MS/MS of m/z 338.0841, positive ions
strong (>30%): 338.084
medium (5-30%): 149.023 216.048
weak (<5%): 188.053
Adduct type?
[M+H]+
Formula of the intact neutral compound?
C19H15NO3S
Assign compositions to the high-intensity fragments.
216.048 C12H10NOS+; 149.023 C8H5O3+
How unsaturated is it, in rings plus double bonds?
13
Output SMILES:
c12ccccc1c(C)cc(SCC(=O)c1ccc3c(c1)OCO3)n2
Which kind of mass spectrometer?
Orbitrap ID-X
Energy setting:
20% (normalized)
